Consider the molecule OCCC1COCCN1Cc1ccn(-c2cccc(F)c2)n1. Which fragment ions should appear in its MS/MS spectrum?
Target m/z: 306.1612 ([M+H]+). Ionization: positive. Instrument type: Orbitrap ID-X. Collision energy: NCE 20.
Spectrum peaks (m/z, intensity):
strong (>30%): 175.0666 306.1613
medium (5-30%): 152.0865 155.0812 170.0406 176.0485
